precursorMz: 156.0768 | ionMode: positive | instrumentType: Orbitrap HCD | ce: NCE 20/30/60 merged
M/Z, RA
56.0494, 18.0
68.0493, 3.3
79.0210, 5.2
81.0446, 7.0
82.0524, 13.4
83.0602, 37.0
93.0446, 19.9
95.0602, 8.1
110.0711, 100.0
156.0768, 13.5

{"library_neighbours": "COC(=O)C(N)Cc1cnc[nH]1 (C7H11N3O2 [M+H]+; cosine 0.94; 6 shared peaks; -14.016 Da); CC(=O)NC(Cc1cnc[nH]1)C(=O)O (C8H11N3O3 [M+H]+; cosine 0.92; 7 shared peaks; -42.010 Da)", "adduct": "[M+H]+", "formula": "C6H9N3O2", "precursor_ion": "C6H10N3O2+", "fragments": "110.0711 C5H8N3+, 95.0602 C5H7N2+, 93.0446 C5H5N2+, 83.0602 C4H7N2+, 82.0524 C4H6N2+, 81.0446 C4H5N2+, 56.0494 C3H6N+", "neutral_losses": "CH2O2 (formic acid (or H2O + CO)) to 110.0711, C2H5NO2 (glycine) to 81.0446", "class": "Carboxylic acids and derivatives / Amino acids, peptides, and analogues", "np_class": "Amino acids and Peptides; Small peptides; Aminoacids", "name": "L-histidine", "smiles": "C(N)(Cc1cnc[nH]1)C(=O)O"}
